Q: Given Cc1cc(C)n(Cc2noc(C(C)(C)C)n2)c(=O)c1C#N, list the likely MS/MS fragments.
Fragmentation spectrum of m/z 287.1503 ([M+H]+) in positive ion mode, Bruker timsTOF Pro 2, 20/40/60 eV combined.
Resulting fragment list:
# big peaks, above 30% of base peak
131.061,149.071,287.150
# mid-size peaks, 5-30%
77.039,84.081,104.050,118.053,133.076,161.071
# small peaks, below 5%
80.050,106.063
CCS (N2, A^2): 168.3
